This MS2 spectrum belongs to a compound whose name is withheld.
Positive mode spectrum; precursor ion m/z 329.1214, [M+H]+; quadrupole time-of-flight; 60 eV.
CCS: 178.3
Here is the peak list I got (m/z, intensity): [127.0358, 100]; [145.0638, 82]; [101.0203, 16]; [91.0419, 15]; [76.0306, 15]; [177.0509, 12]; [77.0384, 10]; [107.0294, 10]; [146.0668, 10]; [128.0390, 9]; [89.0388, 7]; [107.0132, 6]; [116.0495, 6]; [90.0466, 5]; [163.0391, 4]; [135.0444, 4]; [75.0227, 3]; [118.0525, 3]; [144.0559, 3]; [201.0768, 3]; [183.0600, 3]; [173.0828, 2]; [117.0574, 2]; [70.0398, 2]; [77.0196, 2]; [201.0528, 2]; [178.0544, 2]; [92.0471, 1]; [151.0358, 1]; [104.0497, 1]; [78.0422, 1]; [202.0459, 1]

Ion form [M+H]+; neutral M computed as 329.1214 - 1.0073 = 328.1141.
Mass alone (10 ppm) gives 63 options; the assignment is C17H14F2N4O, error +1.7 ppm, RDBE 12.
Subformula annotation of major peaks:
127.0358 C7H5F2+, loss of C10H10N4O
116.0495 C8H6N+, loss of C9H9F2N3O
107.0294 C7H4F+, loss of C10H11FN4O
89.0388 C7H5+, loss of C10H10F2N4O
77.0384 C6H5+, loss of C11H10F2N4O; phenyl
Structural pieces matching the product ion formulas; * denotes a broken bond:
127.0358 *Cc1ccc(F)c(F)c1
77.0384 *c1cccc(*)c1
The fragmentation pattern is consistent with CN(Cc1ccc(F)c(F)c1)C(=O)c1cccc(-n2ccnn2)c1, formula C17H14F2N4O.
